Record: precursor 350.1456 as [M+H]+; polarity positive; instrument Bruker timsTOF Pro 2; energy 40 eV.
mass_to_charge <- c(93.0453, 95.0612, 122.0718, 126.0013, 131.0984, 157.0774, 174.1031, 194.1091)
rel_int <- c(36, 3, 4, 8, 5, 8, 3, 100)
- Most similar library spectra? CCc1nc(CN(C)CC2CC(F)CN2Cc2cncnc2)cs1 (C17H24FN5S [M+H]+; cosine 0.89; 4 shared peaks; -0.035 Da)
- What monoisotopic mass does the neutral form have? 349.1373
- Formula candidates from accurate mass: C16H20FN5OS (+3.0 ppm), C9H25Cl2N7O3 (-3.6 ppm), C9H25FN5O4PS (+9.8 ppm); 63 CHNOPSFCl formulas within 10 ppm
- Determine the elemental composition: C16H20FN5OS
- PRECURSOR_FORMULA: C16H21FN5OS+
- Main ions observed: 194.1091 C10H13FN3+, 157.0774 C7H10FN2O+, 93.0453 C5H5N2+
- Which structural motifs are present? tertiary amine, urea, pyrrolidine, thiophene, pyrimidine
- Candidate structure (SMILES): CN(CC1CC(F)CN1Cc1cncnc1)C(=O)Nc1ccsc1
